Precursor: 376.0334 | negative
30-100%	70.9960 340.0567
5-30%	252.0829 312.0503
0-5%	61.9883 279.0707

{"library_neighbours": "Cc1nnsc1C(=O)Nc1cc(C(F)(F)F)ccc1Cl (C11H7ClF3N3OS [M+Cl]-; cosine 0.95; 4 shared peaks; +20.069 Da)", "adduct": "[M+Cl]-", "formula": "C17H12FN3O2S", "rdbe": "13", "groups": "amide; ketone; benzene ring; aryl fluoride", "smiles": "Cc1nnsc1C(=O)Nc1ccc(C(=O)c2ccc(F)cc2)cc1", "instrument": "Orbitrap ID-X, MSn scans merged into one pseudo-MS2", "collision_energy": "NCE 15/20/40/60 merged"}
